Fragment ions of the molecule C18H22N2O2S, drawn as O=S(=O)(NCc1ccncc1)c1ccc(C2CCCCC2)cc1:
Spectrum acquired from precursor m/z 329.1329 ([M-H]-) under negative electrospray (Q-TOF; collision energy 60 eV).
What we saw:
175.115[0.09]
175.112[0.12]
159.119[0.22]
159.115[0.19]
132.056[0.10]
78.035[1.00]
64.971[0.07]
63.962[0.80]
